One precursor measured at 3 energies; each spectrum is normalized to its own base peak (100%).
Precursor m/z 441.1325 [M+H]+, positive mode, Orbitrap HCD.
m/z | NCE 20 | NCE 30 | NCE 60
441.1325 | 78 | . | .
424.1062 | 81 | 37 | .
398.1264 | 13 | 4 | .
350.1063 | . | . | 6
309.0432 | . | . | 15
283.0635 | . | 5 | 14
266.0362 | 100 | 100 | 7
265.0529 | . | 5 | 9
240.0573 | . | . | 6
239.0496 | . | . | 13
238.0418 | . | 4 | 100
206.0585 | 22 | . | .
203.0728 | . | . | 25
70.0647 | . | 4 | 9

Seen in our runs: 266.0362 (C16H9ClNO+) tops the low-energy scan, 238.0418 (C15H9ClN+) tops the high-energy scan.
- Annotate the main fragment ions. 424.1062 C22H19ClN3O4+, 398.1264 C21H21ClN3O3+, 309.0432 C17H10ClN2O2+, 283.0635 C16H12ClN2O+, 266.0362 C16H9ClNO+, 238.0418 C15H9ClN+, 203.0728 C15H9N+
- what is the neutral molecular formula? C22H21ClN4O4
- Proper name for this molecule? EiM08-22269
- Translate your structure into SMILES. NC(=O)NCCCC(NC(=O)c1cc(-c2ccc(Cl)cc2)nc2ccccc12)C(=O)O
